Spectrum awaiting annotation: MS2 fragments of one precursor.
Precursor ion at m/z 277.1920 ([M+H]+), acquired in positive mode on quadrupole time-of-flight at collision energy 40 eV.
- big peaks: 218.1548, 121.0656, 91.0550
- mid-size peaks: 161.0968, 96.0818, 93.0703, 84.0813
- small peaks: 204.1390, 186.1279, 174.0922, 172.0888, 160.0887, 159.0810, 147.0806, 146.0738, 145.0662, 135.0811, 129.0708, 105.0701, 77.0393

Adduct [M+H]+ -> M = 277.1920 - 1.0073 = 276.1847 Da
We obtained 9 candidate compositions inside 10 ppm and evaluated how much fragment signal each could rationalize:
C16H24N2O2 +3.4 ppm, 100%
C11H25ClN6 +6.5 ppm, 77%
C9H21FN8O +9.0 ppm, 48%
The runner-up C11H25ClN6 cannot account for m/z 186.1279, which C16H24N2O2 explains as C13H16N+.
With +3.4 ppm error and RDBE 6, C16H24N2O2 fits the fragments better than the alternatives.
Given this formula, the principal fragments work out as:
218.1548 C14H20NO+, loss of C2H5NO
121.0656 C8H9O+, loss of C8H16N2O
96.0818 C6H10N+, loss of C10H15NO2
93.0703 C7H9+, loss of C9H16N2O2
91.0550 C7H7+, loss of C9H18N2O2; benzyl/tropylium
Cleavage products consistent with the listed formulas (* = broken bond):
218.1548 *CN1CCCC(Cc2ccccc2OC)C1
121.0656 *Cc1ccccc1OC
93.0703 *Cc1ccccc1*
91.0550 *Cc1ccccc1*
Best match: c1(CC2CCCN(CC(=O)NC)C2)ccccc1OC [C16H24N2O2]
